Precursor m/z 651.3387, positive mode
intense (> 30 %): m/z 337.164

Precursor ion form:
[2M+Na]+
Neutral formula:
C17H22N4O2
Precursor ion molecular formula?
C34H44N8NaO4+
What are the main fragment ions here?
337.164 C17H22N4NaO2+
Instrument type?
Bruker timsTOF Pro 2
Which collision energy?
60 eV
CCS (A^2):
278.3
